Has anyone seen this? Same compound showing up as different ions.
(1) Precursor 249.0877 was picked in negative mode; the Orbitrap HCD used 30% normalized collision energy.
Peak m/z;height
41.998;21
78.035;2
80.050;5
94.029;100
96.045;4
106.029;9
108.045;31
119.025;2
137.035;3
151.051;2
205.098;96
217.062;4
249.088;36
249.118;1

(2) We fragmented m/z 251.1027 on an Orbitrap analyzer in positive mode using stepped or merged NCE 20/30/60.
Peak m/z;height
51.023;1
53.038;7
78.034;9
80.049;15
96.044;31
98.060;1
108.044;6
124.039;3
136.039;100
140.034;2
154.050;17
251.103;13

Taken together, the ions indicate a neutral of 250.0950 from 249.0877 as [M-H]-, 250.0954 from 251.1027 as [M+H]+.
1. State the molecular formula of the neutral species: C12H14N2O4
2. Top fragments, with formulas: from the [M-H]- precursor, 205.098 C11H13N2O2-, 108.045 C6H6NO-, 106.029 C6H4NO-, 94.029 C5H4NO-, 41.998 CNO-
3. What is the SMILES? COc1ncccc1C(=O)N1CCC(C(=O)O)C1
